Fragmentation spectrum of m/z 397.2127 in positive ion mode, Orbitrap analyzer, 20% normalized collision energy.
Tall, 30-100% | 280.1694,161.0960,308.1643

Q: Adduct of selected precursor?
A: [M+H]+
Q: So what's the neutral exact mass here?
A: 396.2049
Q: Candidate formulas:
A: C16H28N8O2S (-0.4 ppm), C16H34ClN4O3P (-0.7 ppm), C23H28N2O4 (+1.3 ppm), C21H30F2N2OS (+1.8 ppm), C17H30F2N2O6 (-4.5 ppm); 35 CHNOPSFCl formulas within 5 ppm
Q: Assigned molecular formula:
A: C23H28N2O4
Q: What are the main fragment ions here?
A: 308.1643 C20H22NO2+; 280.1694 C19H22NO+; 161.0960 C11H13O+
Q: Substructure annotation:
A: ester, amide, methoxy, benzene ring
Q: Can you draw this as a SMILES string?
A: COC(=O)CNC(=O)C(Cc1ccccc1)NC(=O)c1ccc(C(C)(C)C)cc1
